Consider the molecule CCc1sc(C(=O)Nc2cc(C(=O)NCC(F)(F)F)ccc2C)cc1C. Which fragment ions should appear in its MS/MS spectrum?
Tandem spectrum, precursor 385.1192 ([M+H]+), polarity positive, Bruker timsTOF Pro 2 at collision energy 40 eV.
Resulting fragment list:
short: 91.0550 / 117.0341 / 138.0141 / 160.0401 / 192.0481 / 231.0737 [C10H10F3N2O+] / 259.0691 [C11H10F3N2O2+]
medium: 99.0270 / 127.0585 / 155.0337 / 286.0897 [C16H16NO2S+]
tall: 153.0377
CCS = 197.0
